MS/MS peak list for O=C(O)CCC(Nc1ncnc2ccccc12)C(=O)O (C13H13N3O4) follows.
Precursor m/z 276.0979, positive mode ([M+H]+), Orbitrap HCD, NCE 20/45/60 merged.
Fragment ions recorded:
(85.028,5); (129.045,3); (131.060,6); (146.071,20); (147.055,2); (157.076,11); (169.076,3); (183.079,3); (184.087,85); (212.082,4); (215.082,2); (230.092,24); (258.087,5); (276.097,100)
